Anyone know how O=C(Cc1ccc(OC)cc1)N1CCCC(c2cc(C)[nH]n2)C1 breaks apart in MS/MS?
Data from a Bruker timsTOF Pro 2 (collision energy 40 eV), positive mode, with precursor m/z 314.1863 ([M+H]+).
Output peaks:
BIG PEAKS [above 30% of base peak]: 166.1346 [C9H16N3+], 121.0655 [C8H9O+], 97.0765 [C5H9N2+] | MID-SIZE PEAKS [5-30%]: 164.1188 [C9H14N3+], 149.1081 [C9H13N2+], 137.1079 [C8H13N2+], 95.0610 [C5H7N2+], 70.0654 [C4H8N+]
CCS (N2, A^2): 170.1
